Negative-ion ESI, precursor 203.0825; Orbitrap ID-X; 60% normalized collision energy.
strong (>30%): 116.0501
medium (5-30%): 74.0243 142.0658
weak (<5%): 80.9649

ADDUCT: [M-H]-
FORMULA: C11H12N2O2
FRAGMENTS: 142.0658 C10H8N-; 116.0501 C8H6N-; 74.0243 C2H4NO2-
GROUPS: carboxylic acid, primary amine, benzene ring, indole
SMILES: NC(Cc1c[nH]c2ccccc12)C(=O)O
NAME: tryptophan
REPORTED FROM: Atractylodes lancea, Solanum lycopersicum, Caenorhabditis elegans and others
